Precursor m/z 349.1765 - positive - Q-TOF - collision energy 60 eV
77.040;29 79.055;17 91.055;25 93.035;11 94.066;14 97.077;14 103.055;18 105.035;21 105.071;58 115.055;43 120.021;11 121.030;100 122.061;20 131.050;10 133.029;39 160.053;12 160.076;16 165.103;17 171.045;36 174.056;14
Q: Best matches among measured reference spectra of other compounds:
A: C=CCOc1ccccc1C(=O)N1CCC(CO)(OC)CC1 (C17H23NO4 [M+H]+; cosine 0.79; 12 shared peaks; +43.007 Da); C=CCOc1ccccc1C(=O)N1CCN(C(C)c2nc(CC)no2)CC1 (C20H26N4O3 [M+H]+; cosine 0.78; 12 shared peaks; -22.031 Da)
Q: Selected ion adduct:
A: [M+H]+
Q: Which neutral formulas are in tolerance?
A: C10H26ClFN6O4 (+1.2 ppm), C18H24N2O5 (+2.0 ppm), C16H26F2N2O2S (+2.6 ppm), C16H29O6P (-2.7 ppm), C13H25ClF4N4 (-3.3 ppm); 54 CHNOPSFCl formulas within 10 ppm
Q: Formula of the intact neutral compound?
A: C18H24N2O5
Q: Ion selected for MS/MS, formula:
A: C18H25N2O5+
Q: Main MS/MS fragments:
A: 121.030 C7H5O2+; 115.055 C9H7+; 105.071 C8H9+
Q: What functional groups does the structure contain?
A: amide, methoxy, benzene ring, piperazine
Q: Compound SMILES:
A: C=CCOc1ccccc1C(=O)N1CCN(C(=O)C(OC)OC)CC1
Q: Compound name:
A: 2,2-dimethoxy-1-{4-[2-(prop-2-en-1-yloxy)benzoyl]piperazin-1-yl}ethan-1-one
